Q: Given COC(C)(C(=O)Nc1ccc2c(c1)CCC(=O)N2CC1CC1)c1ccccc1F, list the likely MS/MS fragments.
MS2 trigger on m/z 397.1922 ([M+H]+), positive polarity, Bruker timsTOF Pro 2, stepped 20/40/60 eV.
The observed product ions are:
  (101.0390 13)
  (121.0452 62)
  (130.0656 12)
  (153.0714 19)
  (267.1100 22)
  (283.1243 27)
  (295.1211 22)
  (311.1193 25)
  (323.1270 7)
  (337.1715 35)
  (365.1665 36)
  (397.1931 100)
